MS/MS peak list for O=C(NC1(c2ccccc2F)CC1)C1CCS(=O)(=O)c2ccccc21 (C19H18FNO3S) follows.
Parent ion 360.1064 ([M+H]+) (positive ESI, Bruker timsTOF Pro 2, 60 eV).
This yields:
89.0388 2 C7H5+
91.0549 43
102.0470 2
109.0114 2
109.0456 11 C7H6F+
115.0552 91
116.0628 100
123.0271 2
133.0457 12 C9H6F+
134.0192 32
135.0276 31
135.0613 9 C9H8F+
137.0644 4
151.0222 11
152.0878 14 C9H11FN+
163.0220 4
CCS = 176.7
